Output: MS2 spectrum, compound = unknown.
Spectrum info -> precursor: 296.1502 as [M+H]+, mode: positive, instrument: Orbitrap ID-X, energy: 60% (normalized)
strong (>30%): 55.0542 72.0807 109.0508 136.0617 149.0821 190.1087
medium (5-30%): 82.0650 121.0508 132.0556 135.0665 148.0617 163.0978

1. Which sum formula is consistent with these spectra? C16H17N5O
2. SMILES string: CC1(C)CN(c2ncnc3[nH]ncc23)Cc2ccccc2O1
